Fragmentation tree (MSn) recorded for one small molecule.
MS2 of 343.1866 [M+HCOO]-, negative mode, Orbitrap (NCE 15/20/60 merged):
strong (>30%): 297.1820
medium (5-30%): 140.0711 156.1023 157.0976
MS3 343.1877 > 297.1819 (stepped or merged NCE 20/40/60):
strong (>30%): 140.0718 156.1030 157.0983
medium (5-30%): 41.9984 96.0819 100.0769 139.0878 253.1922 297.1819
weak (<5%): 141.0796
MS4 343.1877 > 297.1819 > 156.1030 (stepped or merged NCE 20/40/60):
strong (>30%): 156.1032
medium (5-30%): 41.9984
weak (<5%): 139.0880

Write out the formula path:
C16H27N2O6- -(CH2O2)-> C15H25N2O4- -(C7H11NO2)-> C8H14NO2-
formula	C15H26N2O4
smiles	CC(C)(C)C(=O)NCC(=O)N1CCC(CCC(=O)O)CC1
